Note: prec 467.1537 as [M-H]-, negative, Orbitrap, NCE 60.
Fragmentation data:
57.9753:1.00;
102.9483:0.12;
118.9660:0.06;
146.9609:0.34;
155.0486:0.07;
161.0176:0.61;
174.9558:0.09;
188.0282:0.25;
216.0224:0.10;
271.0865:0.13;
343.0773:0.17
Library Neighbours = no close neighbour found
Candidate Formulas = C18H29F5O6S (+1.0 ppm), C23H29FO7S (-1.8 ppm), C27H24N4O2S (-2.2 ppm), C19H37Cl2F2O2PS (+2.7 ppm); 159 CHNOPSFCl formulas within 5 ppm
Formula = C27H24N4O2S
Class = Naphthalenecarboxylic acids and derivatives
Smiles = O=C(Nc1ccccc1-c1cn2c(CN3CCC(O)C3)csc2n1)c1ccc2ccccc2c1
